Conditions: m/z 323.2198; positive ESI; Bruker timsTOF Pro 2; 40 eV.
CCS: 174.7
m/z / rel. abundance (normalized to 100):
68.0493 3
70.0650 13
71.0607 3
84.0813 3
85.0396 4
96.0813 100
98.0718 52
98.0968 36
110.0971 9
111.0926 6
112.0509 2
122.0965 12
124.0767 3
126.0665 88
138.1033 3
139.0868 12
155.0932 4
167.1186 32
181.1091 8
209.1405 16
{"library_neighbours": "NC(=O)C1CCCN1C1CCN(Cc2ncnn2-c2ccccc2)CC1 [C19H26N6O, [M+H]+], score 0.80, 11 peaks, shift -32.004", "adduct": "[M+H]+", "formula": "C15H26N6O2", "fragments": "126.0665 C5H8N3O+; 98.0718 C4H8N3+; 96.0813 C6H10N+", "name": "1-(1-{[3-(dimethylamino)-1,2,4-oxadiazol-5-yl]methyl}piperidin-4-yl)pyrrolidine-2-carboxamide", "smiles": "C(N)(=O)C1CCCN1C1CCN(Cc2nc(N(C)C)no2)CC1"}
